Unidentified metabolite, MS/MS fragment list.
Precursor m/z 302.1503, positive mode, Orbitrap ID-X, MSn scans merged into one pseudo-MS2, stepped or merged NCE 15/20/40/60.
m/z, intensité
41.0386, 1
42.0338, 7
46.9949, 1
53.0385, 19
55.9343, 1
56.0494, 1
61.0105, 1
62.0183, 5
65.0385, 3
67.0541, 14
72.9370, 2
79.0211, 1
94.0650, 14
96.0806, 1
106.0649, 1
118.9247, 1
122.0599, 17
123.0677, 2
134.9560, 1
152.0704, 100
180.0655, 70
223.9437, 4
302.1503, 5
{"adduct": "[M+H]+", "formula": "C16H19N3O3", "smiles": "COc1cn(CC(=O)NCCc2ccccn2)c(C)cc1=O"}
